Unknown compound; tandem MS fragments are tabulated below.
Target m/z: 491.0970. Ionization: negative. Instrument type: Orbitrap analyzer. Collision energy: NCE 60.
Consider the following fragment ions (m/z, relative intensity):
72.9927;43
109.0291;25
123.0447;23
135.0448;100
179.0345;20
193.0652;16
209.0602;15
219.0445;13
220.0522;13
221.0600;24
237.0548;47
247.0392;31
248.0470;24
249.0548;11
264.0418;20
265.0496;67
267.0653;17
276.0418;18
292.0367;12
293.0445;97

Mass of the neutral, [M-H]- basis: 491.0970 + 1.0073 = 492.1043 Da
Formula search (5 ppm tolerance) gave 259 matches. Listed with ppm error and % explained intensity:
C27H21FO6S 0.0 ppm, 100%
C15H13F5N10O4 +0.3 ppm, 100%
C19H17FN6O9 +0.3 ppm, 100%
C26H20O10 -2.8 ppm, 100%
Parsimony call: C26H20O10 (-2.8 ppm, RDBE 17) beats C27H21FO6S, which covers the fragments equally but needs more heteroatom kinds.
Candidate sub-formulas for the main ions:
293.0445 C17H9O5-, loss of C9H10O5
265.0496 C16H9O4-, loss of C10H10O6
247.0392 C16H7O3-, loss of C10H12O7
237.0548 C15H9O3-, loss of C11H10O7
135.0448 C8H7O2-, loss of C18H12O8
109.0291 C6H5O2-, loss of C20H14O8
72.9927 C2HO3-, loss of C24H18O7
The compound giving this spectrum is Salvianolic acid C, C26H20O10, SMILES O=C(C=Cc1ccc(O)c2oc(-c3ccc(O)c(O)c3)cc12)OC(Cc1ccc(O)c(O)c1)C(=O)O.
Biosynthetic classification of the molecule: Shikimates and Phenylpropanoids > Lignans
